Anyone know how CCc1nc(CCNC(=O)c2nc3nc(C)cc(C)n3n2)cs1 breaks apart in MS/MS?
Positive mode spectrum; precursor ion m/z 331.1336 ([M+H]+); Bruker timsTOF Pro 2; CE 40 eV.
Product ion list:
small peaks, 0-5%: 107.061, 128.053, 193.078. mid-size peaks, 5-30%: 125.030, 149.083, 183.060, 192.089. big peaks, 30-100%: 85.011, 140.053, 175.062.
CCS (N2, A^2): 179.9
